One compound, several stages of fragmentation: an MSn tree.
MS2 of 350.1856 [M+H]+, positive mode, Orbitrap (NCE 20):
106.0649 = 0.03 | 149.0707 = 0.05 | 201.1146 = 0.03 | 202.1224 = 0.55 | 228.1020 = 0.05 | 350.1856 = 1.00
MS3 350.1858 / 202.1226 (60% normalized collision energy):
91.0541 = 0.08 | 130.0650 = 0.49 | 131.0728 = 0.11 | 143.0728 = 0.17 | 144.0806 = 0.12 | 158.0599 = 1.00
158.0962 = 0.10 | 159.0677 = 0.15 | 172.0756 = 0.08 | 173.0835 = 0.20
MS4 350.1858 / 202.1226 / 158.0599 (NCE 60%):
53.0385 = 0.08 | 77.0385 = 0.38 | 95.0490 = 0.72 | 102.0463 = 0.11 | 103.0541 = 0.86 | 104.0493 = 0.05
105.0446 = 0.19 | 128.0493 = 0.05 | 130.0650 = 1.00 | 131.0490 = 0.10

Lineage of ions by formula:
C21H24N3O2+, minus C8H8N2O gives C13H16NO+, minus C3H8 gives C10H8NO+
FORMULA	C21H23N3O2
NAME	1-ETHYL-4-(4-METHOXYPHENYL)-N-[1-(PYRIDIN-3-YL)ETHYL]-1H-PYRROLE-2-CARBOXAMIDE
SMILES	CCn1cc(-c2ccc(OC)cc2)cc1C(=O)NC(C)c1cccnc1
